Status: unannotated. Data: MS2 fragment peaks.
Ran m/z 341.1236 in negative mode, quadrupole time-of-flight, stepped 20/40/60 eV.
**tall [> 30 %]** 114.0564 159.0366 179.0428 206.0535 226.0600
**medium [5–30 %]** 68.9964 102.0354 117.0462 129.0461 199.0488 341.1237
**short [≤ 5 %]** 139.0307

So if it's [M-H]-, the molecule itself is 341.1236 + 1.0073 = 342.1309 Da.
Formula: C15H17F3N4O2, +1.5 ppm, RDBE 8 (one of 68 candidates at 10 ppm).
Fragment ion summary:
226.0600 C10H7F3N3-, loss of C5H9NO2
206.0535 C10H6F2N3-, loss of C5H10FNO2
114.0564 C5H8NO2-, loss of C10H8F3N3
68.9964 CF3-, loss of C14H16N4O2
Q: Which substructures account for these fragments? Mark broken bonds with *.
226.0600 *Nc1cnn(-c2ccccc2)c1C(F)(F)F
114.0564 *C(=O)NC(C)(C)CO
68.9964 *C(F)(F)F
Spectrum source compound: CC(C)(CO)NC(=O)Nc1cnn(-c2ccccc2)c1C(F)(F)F, C15H17F3N4O2.
